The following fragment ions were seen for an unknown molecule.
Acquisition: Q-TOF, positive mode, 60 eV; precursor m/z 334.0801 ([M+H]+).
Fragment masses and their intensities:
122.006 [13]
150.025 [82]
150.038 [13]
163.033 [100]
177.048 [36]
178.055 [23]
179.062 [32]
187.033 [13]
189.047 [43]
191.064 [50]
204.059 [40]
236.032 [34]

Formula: C14H15N5OS2
Smiles: Cc1nnc(CSc2nc(N)c3c4c(sc3n2)CCCC4)o1
